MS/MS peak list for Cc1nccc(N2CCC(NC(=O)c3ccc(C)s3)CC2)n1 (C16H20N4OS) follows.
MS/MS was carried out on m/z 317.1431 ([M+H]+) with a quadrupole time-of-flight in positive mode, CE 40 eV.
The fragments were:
[317.144 5] C16H21N4OS+
[208.080 2] C11H14NOS+
[176.119 15] C10H14N3+
[148.088 5] C8H10N3+
[125.006 100] C6H5OS+
[122.072 29] C6H8N3+
[110.072 2] C5H8N3+
[93.046 3] C5H5N2+
CCS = 181.4
